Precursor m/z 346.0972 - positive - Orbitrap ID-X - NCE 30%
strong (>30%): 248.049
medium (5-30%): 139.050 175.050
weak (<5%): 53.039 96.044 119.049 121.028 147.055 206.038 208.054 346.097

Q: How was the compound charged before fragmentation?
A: [M+H]+
Q: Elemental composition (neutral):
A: C15H15N5O3S
Q: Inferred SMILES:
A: Cc1cc(NC(=O)CSc2nnc(-c3ccc(O)cc3)n2C)no1
